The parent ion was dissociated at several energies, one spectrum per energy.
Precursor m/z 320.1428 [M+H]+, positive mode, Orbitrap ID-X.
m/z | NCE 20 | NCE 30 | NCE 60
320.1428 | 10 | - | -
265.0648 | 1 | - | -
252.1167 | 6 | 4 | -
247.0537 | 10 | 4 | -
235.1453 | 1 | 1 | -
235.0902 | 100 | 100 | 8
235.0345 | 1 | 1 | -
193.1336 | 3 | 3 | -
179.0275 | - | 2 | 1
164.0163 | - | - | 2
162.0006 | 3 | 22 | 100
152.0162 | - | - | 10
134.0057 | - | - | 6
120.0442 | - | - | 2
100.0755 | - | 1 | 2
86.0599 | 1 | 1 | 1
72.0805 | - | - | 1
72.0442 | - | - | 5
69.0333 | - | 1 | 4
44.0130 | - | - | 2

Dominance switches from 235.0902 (C12H15N2OS+) to 162.0006 (C8H4NOS+) across the collision energy range.
Question: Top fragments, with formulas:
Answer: 235.0902 C12H15N2OS+, 162.0006 C8H4NOS+
Question: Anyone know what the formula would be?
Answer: C16H21N3O2S
Question: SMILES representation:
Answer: CCN(CC)C(=O)c1cccc(NC(=S)NC(=O)C2CC2)c1
